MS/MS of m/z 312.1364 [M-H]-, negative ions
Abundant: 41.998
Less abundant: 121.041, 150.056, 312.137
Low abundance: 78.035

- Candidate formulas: C10H19N9OS (+1.1 ppm), C16H24ClNO3 (-2.5 ppm), C17H19N3O3 (+3.3 ppm); 16 CHNOPSFCl formulas within 5 ppm
- Composition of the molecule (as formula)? C17H19N3O3
- Identify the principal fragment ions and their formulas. 150.056 C8H8NO2-, 121.041 C6H5N2O-, 41.998 CNO-
- Substructures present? amide, methoxy, benzene ring, pyridine
- Can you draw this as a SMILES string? c1cnccc1C(=O)NCCCNC(=O)c1cccc(OC)c1
- Which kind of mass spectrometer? Orbitrap ID-X
- CE: NCE 45%
